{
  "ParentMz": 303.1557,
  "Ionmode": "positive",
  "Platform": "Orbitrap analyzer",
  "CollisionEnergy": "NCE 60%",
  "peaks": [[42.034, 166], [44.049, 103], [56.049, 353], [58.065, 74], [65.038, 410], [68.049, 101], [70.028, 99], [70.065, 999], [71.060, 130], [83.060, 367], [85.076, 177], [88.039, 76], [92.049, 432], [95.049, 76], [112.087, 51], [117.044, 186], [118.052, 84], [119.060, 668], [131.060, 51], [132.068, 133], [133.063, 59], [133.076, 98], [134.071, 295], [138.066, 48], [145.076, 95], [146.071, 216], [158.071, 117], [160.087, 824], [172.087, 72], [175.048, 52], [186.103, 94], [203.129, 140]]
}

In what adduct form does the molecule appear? [M+H]+
Determine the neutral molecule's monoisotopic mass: 302.1491
What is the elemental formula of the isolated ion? C14H19N6O2+
Identify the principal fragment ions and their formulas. 119.060 C7H7N2+, 92.049 C6H6N+, 70.065 C4H8N+
Ion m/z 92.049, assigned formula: C6H6N+
To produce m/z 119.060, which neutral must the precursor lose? C7H12N4O2
Formula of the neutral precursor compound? C14H18N6O2
Note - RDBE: 9
Which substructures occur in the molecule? aniline nitrogen, carbamate, benzene ring, piperazine
Suggested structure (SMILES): CCOC(=O)N1CCN(c2nnnn2-c2ccccc2)CC1
